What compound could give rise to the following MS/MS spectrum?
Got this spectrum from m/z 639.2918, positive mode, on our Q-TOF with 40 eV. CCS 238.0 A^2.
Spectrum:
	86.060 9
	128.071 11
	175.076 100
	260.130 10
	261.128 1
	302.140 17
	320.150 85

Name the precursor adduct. [2M+H]+. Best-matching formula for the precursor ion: C34H43N2O10+. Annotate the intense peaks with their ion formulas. 320.150 C17H22NO5+, 302.140 C17H20NO4+, 260.130 C15H18NO3+, 175.076 C11H11O2+, 128.071 C6H10NO2+. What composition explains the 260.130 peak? C15H18NO3+. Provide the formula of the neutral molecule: C17H21NO5. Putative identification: 2-{4-[3-(oxolan-3-yl)benzoyl]morpholin-3-yl}acetic acid. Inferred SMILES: O=C(O)CC1COCCN1C(=O)c1cccc(C2CCOC2)c1.
